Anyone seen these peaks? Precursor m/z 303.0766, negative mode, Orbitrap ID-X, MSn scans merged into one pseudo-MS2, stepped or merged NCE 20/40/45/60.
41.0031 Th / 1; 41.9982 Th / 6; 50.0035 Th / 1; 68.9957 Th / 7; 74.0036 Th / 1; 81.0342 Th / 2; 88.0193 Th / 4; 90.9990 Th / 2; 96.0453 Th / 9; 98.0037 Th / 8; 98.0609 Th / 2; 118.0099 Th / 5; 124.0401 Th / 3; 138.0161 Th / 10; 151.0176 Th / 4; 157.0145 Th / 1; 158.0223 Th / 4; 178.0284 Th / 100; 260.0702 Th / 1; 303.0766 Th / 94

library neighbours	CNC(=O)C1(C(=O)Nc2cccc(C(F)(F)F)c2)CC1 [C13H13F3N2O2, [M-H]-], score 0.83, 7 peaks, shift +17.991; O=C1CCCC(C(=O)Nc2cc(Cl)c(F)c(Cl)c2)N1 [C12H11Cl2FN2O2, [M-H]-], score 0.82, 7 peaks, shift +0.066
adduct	[M-H]-
neutral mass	304.0835
formula	C13H12F4N2O2
precursor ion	C13H11F4N2O2-
fragments	178.0284 C7H4F4N-, 138.0161 C7H2F2N-, 96.0453 C5H6NO-, 68.9957 CF3-, 41.9982 CNO-
smiles	N1C(=O)CCCC1C(=O)Nc1ccc(F)c(C(F)(F)F)c1
